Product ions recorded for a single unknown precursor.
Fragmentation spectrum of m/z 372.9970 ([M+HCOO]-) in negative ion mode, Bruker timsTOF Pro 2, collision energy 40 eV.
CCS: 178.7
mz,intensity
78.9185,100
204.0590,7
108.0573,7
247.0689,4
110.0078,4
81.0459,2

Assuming [M+HCOO]-, subtracting the adduct gives 372.9970 - 44.9982 = 327.9988 Da for the neutral.
The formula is C11H13BrN4OS (-1.7 ppm, RDBE 7).
Which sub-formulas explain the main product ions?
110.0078 C5H4NS-, loss of C7H10BrN3O3
108.0573 C5H6N3-, loss of C7H8BrNO3S
78.9185 Br-, loss of C12H14N4O3S; bromide
Bond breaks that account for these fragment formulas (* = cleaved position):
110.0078 *NCc1ccc(*)s1
108.0573 *NCc1ccnn1C
All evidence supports C11H13BrN4OS with the connectivity Cn1nccc1CNC(=O)NCc1ccc(Br)s1.
